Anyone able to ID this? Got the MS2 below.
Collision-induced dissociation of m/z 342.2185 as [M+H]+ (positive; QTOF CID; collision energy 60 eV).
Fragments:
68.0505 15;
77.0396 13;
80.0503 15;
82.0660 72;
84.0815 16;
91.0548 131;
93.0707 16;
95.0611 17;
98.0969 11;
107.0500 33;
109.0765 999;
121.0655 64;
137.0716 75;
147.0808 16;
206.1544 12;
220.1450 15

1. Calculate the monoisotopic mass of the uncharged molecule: 341.2103
2. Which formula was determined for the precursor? C20H28N3O2+
3. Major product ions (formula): 137.0716 C7H9N2O+; 121.0655 C8H9O+; 109.0765 C6H9N2+; 107.0500 C7H7O+; 91.0548 C7H7+; 82.0660 C5H8N+
4. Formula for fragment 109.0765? C6H9N2+
5. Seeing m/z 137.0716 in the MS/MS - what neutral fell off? C13H19NO
6. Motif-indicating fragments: 91.0548 = benzyl/tropylium
7. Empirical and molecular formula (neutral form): C20H27N3O2
8. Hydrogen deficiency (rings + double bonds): 9
9. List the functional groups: amide; methoxy; benzene ring; piperidine; pyrazole
10. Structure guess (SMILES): C(c1ccccc1OC)C1CCN(C(=O)Cc2cnn(C)c2C)CC1
